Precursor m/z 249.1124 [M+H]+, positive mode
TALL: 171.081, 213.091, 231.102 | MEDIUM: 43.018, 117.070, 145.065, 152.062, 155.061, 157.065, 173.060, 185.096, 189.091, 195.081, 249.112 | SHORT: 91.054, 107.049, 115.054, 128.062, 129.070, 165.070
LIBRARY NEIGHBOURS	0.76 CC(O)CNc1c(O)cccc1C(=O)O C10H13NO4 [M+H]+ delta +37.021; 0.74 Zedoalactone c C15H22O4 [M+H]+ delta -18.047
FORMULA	C14H16O4
FRAGMENTS	231.102 C14H15O3+; 213.091 C14H13O2+; 195.081 C14H11O+; 189.091 C12H13O2+; 185.096 C13H13O+; 173.060 C11H9O2+; 171.081 C12H11O+; 43.018 C2H3O+
SMILES	CC(=O)CCCC1Cc2cccc(O)c2C(=O)O1
NAME	3-(4-Oxopentyl)-8-hydroxy-3,4-dihydro-1H-2-benzopyran-1-one
MAIN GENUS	Penicillium
INSTRUMENT	Orbitrap ID-X
COLLISION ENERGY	merged NCE 15/20/60
